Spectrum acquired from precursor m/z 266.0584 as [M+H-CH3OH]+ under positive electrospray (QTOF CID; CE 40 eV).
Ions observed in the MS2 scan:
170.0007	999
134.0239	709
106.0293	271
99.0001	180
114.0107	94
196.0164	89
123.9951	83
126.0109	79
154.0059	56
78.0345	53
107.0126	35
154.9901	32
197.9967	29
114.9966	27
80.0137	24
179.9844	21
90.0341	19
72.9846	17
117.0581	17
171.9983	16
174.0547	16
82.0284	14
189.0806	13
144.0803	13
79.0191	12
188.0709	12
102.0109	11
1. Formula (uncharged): C14H16ClNO4
2. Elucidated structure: COC1(CC(=O)Nc2ccc(Cl)c(C(=O)O)c2)CCC1
